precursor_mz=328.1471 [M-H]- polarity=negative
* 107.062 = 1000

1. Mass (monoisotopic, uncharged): 329.1540
2. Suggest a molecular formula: C18H20FN3O2
3. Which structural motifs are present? urea, benzene ring, pyridine, aryl fluoride
4. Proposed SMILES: Cc1ccc(NC(=O)NCC2CCOC2c2ccc(F)cc2)cn1
5. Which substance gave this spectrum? 3-{[(2R,3S)-2-(4-fluorophenyl)oxolan-3-yl]methyl}-1-(6-methylpyridin-3-yl)urea
6. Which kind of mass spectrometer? Bruker timsTOF Pro 2
7. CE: 40 eV
8. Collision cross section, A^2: 182.6
